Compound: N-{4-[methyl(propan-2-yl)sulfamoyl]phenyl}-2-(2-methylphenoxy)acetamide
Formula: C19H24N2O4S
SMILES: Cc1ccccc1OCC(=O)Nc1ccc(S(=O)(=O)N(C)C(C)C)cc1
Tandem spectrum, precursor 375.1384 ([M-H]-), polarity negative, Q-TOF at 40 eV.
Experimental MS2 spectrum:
strong (>30%): 107.050 181.090 239.095
medium (5-30%): 155.005 155.989 197.084 228.070 245.051 267.081 317.133
weak (<5%): 108.021 131.037 147.033 194.999 227.087
Collision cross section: 208.9
